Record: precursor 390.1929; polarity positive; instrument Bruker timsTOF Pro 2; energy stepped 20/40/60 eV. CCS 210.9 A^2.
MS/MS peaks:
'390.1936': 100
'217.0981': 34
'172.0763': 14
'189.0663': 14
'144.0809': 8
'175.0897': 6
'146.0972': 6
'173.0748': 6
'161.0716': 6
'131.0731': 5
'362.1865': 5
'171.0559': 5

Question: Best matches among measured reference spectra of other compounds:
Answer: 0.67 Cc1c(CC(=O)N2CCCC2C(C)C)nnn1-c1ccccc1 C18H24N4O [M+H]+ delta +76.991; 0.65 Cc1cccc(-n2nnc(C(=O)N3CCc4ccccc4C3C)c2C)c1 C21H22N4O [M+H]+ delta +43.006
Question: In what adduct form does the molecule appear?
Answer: [M+H]+
Question: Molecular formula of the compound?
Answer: C22H23N5O2
Question: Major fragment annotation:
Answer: 217.0981 C12H13N2O2+; 189.0663 C10H9N2O2+; 172.0763 C11H10NO+
Question: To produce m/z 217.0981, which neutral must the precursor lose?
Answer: C10H11N3
Question: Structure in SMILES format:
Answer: CCN1C(=O)CCc2cc(NC(=O)c3nnn(-c4ccc(C)cc4)c3C)ccc21
